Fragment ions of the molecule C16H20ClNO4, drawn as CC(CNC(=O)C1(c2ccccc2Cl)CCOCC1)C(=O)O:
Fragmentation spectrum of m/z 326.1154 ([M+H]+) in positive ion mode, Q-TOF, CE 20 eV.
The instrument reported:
125.016 [6], 151.031 [5], 177.047 [7], 195.058 [100], 308.105 [20], 326.116 [20]
